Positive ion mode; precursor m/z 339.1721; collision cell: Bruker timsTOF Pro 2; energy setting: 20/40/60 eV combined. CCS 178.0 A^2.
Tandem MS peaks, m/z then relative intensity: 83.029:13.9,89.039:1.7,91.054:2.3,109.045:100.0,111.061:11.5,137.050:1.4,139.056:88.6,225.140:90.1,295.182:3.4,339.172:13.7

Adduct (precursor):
[M+H]+
Elemental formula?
C17H23FN2O4
What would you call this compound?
2-{4-[(5-fluoro-2-methoxyphenyl)methyl]piperazine-1-carbonyl}butanoic acid
Give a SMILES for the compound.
CCC(C(=O)O)C(=O)N1CCN(Cc2cc(F)ccc2OC)CC1
